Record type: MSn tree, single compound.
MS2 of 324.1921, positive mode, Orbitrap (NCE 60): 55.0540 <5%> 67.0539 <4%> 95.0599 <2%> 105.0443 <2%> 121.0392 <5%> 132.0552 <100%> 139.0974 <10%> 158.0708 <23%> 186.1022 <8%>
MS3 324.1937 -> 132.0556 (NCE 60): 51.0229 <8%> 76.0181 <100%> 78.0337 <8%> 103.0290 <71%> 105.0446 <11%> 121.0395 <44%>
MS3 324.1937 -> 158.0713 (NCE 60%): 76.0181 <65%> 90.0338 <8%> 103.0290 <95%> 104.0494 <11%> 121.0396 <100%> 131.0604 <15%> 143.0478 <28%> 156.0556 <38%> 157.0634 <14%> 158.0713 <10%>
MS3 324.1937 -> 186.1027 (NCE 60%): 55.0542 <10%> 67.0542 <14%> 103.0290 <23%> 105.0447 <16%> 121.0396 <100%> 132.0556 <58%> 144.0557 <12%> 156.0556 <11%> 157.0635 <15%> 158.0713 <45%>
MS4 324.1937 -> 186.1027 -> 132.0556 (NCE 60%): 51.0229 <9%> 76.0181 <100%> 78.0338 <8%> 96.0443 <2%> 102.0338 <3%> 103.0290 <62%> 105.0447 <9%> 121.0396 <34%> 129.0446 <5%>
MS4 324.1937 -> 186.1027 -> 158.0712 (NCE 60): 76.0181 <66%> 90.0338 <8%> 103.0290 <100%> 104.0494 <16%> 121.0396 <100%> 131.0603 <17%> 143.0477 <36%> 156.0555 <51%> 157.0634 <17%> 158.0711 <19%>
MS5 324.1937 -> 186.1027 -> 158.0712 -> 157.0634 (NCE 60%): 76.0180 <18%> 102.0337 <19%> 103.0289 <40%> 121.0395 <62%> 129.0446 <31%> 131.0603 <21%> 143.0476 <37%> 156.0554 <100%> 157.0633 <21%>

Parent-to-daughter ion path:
C17H22N7+ -(C10H16N4)-> C7H6N3+
C17H22N7+ -(C8H14N4)-> C9H8N3+
C17H22N7+ -(C6H10N4)-> C11H12N3+ -(C4H6)-> C7H6N3+
C17H22N7+ -(C6H10N4)-> C11H12N3+ -(C2H4)-> C9H8N3+ -(H)-> C9H7N3+
{"adduct": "[M+H]+", "formula": "C17H21N7", "smiles": "N#Cc1ccnc(N2CCC(Nc3cc(N(C)C)ncn3)CC2)c1", "name": "2-(4-{[6-(dimethylamino)pyrimidin-4-yl]amino}piperidin-1-yl)pyridine-4-carbonitrile"}
